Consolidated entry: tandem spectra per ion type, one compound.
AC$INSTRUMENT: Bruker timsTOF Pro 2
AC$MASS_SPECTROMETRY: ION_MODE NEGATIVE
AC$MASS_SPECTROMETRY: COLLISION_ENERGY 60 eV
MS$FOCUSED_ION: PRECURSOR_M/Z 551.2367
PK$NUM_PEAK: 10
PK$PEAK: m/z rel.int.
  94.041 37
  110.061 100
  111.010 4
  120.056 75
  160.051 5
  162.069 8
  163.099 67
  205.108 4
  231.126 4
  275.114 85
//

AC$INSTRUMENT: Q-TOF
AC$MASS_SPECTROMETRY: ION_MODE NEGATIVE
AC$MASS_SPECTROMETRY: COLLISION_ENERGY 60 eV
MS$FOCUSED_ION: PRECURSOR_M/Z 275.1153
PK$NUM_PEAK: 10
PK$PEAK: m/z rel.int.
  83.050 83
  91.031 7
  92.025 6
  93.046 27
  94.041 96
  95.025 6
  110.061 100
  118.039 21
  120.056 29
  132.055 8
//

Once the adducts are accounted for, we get 276.1220 from 551.2367 as [2M-H]-, 276.1226 from 275.1153 as [M-H]-.
What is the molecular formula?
C13H16N4O3
Assign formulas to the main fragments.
from the [M-H]- precursor, 120.056 C6H6N3-; 110.061 C6H8NO-; 94.041 C4H4N3-; 93.046 C5H5N2-; 83.050 C5H7O-
Annotated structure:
O=C(O)C1CC1C(=O)N1CCN(c2cccnn2)CC1
